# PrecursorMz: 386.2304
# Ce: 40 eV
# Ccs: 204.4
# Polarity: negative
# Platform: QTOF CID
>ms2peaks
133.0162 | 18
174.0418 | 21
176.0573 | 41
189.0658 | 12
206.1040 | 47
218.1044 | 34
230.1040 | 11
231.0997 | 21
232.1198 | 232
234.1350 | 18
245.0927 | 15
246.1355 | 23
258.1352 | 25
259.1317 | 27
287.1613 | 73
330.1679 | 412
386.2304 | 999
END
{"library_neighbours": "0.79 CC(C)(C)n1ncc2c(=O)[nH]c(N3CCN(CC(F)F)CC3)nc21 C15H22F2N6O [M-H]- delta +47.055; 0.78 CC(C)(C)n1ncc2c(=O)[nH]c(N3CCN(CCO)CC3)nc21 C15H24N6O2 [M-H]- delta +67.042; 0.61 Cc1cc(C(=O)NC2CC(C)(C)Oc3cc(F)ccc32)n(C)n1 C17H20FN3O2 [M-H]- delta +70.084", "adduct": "[M-H]-", "neutral_mass": "387.2383", "formula": "C19H29N7O2", "fragments": "330.1679 C15H20N7O2-; 287.1613 C14H19N6O-; 232.1198 C11H14N5O-; 206.1040 C9H12N5O-; 176.0573 C7H6N5O-", "smiles": "CC(C)(C)n1ncc2c(=O)[nH]c(N3CCN(CC(=O)N4CCCC4)CC3)nc21"}
